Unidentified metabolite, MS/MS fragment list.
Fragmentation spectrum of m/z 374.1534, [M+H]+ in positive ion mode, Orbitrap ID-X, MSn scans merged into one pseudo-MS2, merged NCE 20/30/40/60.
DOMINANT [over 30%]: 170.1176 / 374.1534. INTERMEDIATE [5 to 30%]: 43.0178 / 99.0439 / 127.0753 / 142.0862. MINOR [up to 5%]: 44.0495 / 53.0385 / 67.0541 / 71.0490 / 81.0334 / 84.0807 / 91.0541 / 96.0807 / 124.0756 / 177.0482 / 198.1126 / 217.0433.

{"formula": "C19H23N3O3S", "groups": "ester; amide; tertiary amine; benzene ring; piperidine; thiazole", "smiles": "CCOC(=O)C1CCCN(CC(=O)Nc2nc(-c3ccccc3)cs2)C1"}
